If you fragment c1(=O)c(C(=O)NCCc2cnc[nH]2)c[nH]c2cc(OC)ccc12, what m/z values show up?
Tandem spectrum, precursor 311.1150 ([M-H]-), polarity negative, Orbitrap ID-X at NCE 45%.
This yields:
{110.071, 823} (C5H8N3-);{159.031, 788};{174.055, 999};{186.018, 544};{202.037, 566} (C10H6N2O3-)
{203.045, 260} (C10H7N2O3-);{217.060, 407} (C11H9N2O3-);{296.090, 234} (C15H12N4O3-)
